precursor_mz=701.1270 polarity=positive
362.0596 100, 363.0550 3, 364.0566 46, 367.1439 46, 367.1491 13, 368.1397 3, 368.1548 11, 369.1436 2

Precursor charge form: [2M+Na]+. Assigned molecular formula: C16H18ClNO3S. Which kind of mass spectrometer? Bruker timsTOF Pro 2. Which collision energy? 40 eV. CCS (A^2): 253.2.
